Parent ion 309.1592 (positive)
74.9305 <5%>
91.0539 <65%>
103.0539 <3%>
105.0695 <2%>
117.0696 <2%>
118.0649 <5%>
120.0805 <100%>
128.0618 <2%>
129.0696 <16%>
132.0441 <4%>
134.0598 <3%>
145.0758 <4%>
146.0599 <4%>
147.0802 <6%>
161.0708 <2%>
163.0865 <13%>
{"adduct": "[M+H]+", "neutral_mass": "308.1525", "formula": "C19H20N2O2", "fragments": "163.0865 C9H11N2O+; 147.0802 C10H11O+; 129.0696 C10H9+; 120.0805 C8H10N+; 91.0539 C7H7+", "groups": "amide, lactam, benzene ring", "smiles": "O=C(CCCc1ccccc1)Nc1ccc2c(c1)C(=O)NCC2", "instrument": "Orbitrap ID-X", "collision_energy": "NCE 60%"}
